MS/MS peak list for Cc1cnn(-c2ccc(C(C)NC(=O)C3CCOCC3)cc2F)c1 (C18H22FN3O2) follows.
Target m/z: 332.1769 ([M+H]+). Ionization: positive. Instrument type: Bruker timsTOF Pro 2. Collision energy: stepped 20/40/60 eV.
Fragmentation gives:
strong (>30%): 203.099 [C12H12FN2+]
medium (5-30%): 148.056 [C9H7FN+] 161.064 [C10H8FN+]
weak (<5%): 332.177 [C18H23FN3O2+] 176.086 [C11H11FN+] 162.070 [C10H9FN+] 188.075 [C11H9FN2+] 135.057 115.055 168.069 101.039 [C8H5+] 183.092 [C12H11N2+]
